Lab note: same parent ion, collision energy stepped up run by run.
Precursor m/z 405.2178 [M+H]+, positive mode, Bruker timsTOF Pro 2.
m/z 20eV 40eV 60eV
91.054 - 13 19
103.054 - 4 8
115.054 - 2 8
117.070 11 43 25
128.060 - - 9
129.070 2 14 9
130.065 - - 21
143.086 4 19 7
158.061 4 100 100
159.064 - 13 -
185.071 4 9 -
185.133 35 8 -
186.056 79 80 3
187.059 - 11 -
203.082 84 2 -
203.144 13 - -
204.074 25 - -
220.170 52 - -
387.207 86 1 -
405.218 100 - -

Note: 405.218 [C25H29N2O3+] is the top peak at low CE, replaced by 158.061 [C10H8NO+] once the energy is high.
FORMULA: C25H28N2O3
SMILES: O=C(Cc1cc2ccccc2[nH]c1=O)NC(c1ccccc1)C1(CO)CCCCC1
